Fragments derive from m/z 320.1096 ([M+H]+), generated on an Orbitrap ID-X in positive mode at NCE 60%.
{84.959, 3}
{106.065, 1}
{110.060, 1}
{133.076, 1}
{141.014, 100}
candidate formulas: C9H17ClF3N5O2 (+0.1 ppm), C12H21N3O3S2 (-0.3 ppm), C17H15F2NO3 (+1.0 ppm), C13H14FN7S (+2.4 ppm), C10H22ClNO8 (-3.4 ppm); 29 CHNOPSFCl formulas within 5 ppm
formula: C17H15F2NO3
fragments: 141.014 C7H3F2O+
rdbe: 10
groups: ester, amide, benzene ring, aryl fluoride
smiles: CCc1ccc(NC(=O)COC(=O)c2c(F)cccc2F)cc1
